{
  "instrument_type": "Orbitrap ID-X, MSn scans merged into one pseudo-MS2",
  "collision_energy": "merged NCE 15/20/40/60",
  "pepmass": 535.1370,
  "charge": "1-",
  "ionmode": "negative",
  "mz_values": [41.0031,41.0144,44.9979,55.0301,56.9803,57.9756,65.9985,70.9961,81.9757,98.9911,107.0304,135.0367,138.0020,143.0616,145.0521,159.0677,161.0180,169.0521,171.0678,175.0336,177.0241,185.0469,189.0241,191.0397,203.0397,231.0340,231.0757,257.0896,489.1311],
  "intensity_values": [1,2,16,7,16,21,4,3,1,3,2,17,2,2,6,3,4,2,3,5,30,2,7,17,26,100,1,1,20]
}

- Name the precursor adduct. [M+HCOO]-
- State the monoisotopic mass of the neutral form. 490.1387
- Neutral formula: C25H20F2N6OS
- Can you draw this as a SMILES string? Cn1c(SCC(=O)N2N=C(c3ccc(F)cc3)CC2c2ccc(F)cc2)nnc1-c1ccncc1
